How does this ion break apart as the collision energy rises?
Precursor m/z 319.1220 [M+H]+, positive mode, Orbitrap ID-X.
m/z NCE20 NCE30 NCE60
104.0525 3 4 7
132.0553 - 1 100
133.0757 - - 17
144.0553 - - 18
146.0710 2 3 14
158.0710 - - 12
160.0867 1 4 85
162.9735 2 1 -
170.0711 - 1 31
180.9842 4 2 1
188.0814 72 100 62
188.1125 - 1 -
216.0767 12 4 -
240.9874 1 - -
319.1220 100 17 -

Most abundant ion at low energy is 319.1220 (C15H19N4O2S+); at high energy it is 132.0553 (C7H6N3+).
Q: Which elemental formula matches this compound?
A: C15H18N4O2S
Q: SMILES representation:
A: N#Cc1cccnc1N1CCOC(C(=O)N2CCSCC2)C1
